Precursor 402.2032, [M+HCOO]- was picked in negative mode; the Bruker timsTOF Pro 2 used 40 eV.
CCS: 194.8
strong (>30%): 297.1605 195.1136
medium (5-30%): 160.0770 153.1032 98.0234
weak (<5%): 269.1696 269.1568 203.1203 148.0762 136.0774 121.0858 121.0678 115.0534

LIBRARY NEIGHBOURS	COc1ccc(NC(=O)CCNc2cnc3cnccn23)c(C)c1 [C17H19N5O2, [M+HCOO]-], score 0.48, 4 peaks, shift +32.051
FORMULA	C20H27N3O3
FRAGMENTS	297.1605 C18H21N2O2-, 195.1136 C10H15N2O2-, 160.0770 C10H10NO-, 153.1032 C8H13N2O-, 136.0774 C8H10NO-, 98.0234 C4H4NO2-
SMILES	CC(=O)NC(CC(=O)N1CC(=O)NC2CCCCC21)c1ccc(C)cc1
